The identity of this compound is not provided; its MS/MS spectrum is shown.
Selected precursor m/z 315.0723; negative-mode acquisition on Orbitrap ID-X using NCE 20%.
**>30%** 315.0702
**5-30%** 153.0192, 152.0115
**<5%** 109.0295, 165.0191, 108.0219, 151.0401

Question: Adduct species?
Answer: [M-H]-
Question: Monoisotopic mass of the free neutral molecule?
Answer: 316.0794
Question: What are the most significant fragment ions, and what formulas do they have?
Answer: 153.0192 C7H5O4-; 152.0115 C7H4O4-; 109.0295 C6H5O2-
Question: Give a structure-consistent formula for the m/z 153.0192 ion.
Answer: C7H5O4-
Question: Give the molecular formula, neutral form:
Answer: C13H16O9
Question: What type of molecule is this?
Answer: Organooxygen compounds / Carbohydrates and carbohydrate conjugates
Question: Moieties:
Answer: carboxylic acid; phenol; alcohol; glycoside; benzene ring
Question: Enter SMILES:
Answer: O=C(O)c1cc(OC2OC(CO)C(O)C(O)C2O)ccc1O
